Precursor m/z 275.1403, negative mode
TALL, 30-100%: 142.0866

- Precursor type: [M-H]-
- If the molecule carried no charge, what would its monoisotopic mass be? 276.1474
- Which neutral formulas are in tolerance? C15H20N2O3 (+0.7 ppm), C8H20N8OS (-1.8 ppm), C10H21ClN6O (+3.8 ppm), C9H21N6O2P (+4.4 ppm); 6 CHNOPSFCl formulas within 5 ppm
- Chemical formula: C15H20N2O3
- SMILES: Cc1cccc(NC(=O)N2CCCC(CC(=O)O)C2)c1
- MS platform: Orbitrap ID-X
- Energy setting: NCE 60%
